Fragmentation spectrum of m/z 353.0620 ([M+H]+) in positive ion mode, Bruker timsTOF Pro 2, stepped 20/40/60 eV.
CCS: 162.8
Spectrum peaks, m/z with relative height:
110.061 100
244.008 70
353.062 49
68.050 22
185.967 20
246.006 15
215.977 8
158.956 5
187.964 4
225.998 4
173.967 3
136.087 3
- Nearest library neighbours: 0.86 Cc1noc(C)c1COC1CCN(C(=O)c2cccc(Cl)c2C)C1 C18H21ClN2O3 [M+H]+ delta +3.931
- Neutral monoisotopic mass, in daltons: 352.0535
- Elemental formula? C14H17BrN4O2
- What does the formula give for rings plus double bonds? 8
- Deduced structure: C(OC1CCN(c2ncncc2Br)C1)c1c(C)noc1C
